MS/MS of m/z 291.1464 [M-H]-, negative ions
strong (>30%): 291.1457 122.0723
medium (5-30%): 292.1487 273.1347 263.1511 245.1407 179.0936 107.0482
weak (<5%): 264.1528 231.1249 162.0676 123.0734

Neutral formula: C14H20N4O3. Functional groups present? amide, lactam, alcohol, pyrimidine. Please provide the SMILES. C(C)c1ncc(NC(=O)CN2CCCCC(O)C2=O)cn1. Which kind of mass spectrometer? Bruker timsTOF Pro 2. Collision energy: 20/40/60 eV combined. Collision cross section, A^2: 193.9.
